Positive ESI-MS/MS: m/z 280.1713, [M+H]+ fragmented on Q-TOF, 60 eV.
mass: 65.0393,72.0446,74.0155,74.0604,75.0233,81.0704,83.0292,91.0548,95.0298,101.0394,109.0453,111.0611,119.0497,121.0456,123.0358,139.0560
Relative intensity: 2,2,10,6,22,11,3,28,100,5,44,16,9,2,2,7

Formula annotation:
C16H22FNO2
MS2 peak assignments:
109.0453 C7H6F+; 95.0298 C6H4F+; 91.0548 C7H7+
In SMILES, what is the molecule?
CC(Oc1ccc(F)cc1)C(=O)NC1CCCCC1C
